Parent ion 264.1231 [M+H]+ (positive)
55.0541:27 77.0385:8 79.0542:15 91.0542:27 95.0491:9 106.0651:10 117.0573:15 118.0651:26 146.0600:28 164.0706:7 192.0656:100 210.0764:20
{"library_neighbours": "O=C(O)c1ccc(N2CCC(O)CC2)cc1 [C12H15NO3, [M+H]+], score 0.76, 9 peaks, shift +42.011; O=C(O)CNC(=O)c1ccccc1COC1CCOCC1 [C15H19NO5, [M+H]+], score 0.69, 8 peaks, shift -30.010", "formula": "C14H17NO4", "precursor_ion": "C14H18NO4+", "fragments": "192.0656 C10H10NO3+; 146.0600 C9H8NO+; 55.0541 C4H7+", "smiles": "Cc1ccc(C(=O)O)cc1NC(=O)COCC1CC1", "name": "3-[2-(cyclopropylmethoxy)acetamido]-4-methylbenzoic acid", "instrument": "Orbitrap ID-X, MSn scans merged into one pseudo-MS2", "collision_energy": "merged NCE 15/20/40/60"}
